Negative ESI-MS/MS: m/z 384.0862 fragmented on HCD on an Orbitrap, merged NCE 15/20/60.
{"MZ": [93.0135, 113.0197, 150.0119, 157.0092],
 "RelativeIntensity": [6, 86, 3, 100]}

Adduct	[M-H]-
Formula	C18H15F4NO4
Smiles	O=C(NCCOCCOC(=O)c1ccc(F)c(F)c1)c1ccc(F)c(F)c1
